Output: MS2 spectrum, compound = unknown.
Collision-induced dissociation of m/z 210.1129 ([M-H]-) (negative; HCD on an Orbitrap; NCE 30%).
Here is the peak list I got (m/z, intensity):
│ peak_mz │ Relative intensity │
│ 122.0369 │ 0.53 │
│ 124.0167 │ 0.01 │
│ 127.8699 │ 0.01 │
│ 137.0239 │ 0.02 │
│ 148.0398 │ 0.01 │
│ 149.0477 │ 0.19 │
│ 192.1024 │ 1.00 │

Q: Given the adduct [M-H]-, what is the neutral mass? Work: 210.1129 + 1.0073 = 211.1202 Da.
Formula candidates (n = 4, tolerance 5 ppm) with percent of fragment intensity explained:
C6H18ClN5O +0.9 ppm, 97%
C5H18N5O2P +1.7 ppm, 41%
C9H19F2NS -2.1 ppm, 2%
C11H17NO3 -3.2 ppm, 99%
Formula C11H17NO3 matches the most product ion signal (-3.2 ppm, 4 rings plus double bonds).
MS2 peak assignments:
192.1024 C11H14NO2-, loss of water (H2O)
149.0477 C8H7NO2-, loss of C3H9O
122.0369 C7H6O2-, loss of C4H10NO
Superclass/class: Benzenediols
Identified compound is Isoproterenol; C11H17NO3; CC(C)NCC(O)c1ccc(O)c(O)c1
Spatial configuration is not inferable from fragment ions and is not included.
